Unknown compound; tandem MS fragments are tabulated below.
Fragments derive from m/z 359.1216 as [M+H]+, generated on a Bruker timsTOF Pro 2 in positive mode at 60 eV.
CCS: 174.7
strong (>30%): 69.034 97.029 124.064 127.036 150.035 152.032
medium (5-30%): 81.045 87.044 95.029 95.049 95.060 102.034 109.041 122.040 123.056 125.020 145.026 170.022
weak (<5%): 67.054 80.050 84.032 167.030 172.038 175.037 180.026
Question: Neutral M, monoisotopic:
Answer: 358.1140
Question: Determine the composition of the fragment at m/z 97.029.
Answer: C5H5O2+
Question: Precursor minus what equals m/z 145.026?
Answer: C9H14N2O4
Question: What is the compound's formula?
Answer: C16H17F3N2O4
Question: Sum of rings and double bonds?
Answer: 8
Question: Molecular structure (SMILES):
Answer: CCOC1(c2nnc(COc3ccccc3C(F)(F)F)o2)CCOC1
